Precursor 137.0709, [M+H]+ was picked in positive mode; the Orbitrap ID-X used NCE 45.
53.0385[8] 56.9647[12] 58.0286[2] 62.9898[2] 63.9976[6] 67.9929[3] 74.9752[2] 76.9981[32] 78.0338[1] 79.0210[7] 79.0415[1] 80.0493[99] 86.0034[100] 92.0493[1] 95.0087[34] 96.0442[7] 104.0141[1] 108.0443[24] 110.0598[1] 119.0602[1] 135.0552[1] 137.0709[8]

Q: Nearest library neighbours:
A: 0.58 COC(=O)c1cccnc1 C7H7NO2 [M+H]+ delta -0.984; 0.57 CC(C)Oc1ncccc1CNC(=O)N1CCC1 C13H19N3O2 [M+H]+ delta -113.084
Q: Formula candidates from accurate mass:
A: C7H8N2O (-0.3 ppm)
Q: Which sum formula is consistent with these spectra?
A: C7H8N2O
Q: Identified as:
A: N-Methylnicotinamide
Q: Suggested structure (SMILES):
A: c1cncc(C(=O)NC)c1
